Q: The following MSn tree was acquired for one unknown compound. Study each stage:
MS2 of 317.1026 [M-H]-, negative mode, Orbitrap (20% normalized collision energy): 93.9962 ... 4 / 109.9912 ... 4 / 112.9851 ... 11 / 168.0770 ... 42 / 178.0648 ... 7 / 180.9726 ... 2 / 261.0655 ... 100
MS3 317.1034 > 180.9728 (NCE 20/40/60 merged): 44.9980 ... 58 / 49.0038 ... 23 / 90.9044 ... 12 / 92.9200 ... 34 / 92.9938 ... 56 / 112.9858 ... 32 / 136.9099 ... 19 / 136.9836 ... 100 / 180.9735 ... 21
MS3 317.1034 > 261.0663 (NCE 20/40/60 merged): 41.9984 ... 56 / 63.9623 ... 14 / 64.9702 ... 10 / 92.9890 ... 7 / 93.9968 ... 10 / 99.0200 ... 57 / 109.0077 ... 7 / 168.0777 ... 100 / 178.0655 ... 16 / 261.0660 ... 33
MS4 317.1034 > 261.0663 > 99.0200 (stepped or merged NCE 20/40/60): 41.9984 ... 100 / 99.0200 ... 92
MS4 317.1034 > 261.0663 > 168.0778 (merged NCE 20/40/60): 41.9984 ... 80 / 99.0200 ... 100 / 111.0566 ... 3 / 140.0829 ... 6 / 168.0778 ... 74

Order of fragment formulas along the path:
C10H17N6O4S- -(C2H4N2)-> C8H13N4O4S- -(CH3NO2S)-> C7H10N3O2-
1. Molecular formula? C10H18N6O4S
2. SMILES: CNS(=O)(=O)N1CCN(C(=O)Cn2ncn(C)c2=O)CC1
